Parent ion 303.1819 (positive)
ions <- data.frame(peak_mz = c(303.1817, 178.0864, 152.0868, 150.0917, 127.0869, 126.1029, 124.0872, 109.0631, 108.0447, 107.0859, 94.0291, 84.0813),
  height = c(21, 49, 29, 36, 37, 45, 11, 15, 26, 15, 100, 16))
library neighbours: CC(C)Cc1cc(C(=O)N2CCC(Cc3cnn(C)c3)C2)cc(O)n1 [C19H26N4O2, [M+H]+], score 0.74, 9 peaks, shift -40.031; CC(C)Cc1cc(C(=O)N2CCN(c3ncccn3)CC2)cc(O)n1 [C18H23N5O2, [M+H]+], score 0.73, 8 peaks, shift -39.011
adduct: [M+H]+
formula: C16H22N4O2
groups: amide; pyridine; pyrazole
smiles: Cc1nn(C)c(NC(=O)c2cc(O)nc(CC(C)C)c2)c1C
instrument: Bruker timsTOF Pro 2
collision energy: 40 eV
ccs: 185.9
